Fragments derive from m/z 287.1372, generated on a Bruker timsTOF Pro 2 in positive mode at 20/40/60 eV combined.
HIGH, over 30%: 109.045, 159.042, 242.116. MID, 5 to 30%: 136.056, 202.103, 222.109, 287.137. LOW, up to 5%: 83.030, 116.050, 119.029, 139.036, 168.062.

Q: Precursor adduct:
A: [M+H]+
Q: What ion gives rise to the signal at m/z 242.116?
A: C13H15F3N+
Q: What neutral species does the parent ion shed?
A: CH3NO (formamide (or NH3 + CO)) to 242.116
Q: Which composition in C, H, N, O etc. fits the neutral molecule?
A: C14H17F3N2O
Q: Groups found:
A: amide; secondary amine; benzene ring; trifluoromethyl
Q: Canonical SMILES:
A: NC(=O)C1(NCc2ccccc2C(F)(F)F)CCCC1
